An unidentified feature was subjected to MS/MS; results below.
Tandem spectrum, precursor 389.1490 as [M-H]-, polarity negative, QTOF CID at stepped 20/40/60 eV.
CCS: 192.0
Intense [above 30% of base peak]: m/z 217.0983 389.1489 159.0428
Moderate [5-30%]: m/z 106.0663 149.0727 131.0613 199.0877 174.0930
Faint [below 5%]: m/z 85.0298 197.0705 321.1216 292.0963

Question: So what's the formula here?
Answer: C21H21F3N2O2
Question: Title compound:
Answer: 2-(N-methylcyclopropaneamido)-N-{2-[4-(trifluoromethyl)phenyl]ethyl}benzamide
Question: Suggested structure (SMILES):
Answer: CN(C(=O)C1CC1)c1ccccc1C(=O)NCCc1ccc(C(F)(F)F)cc1
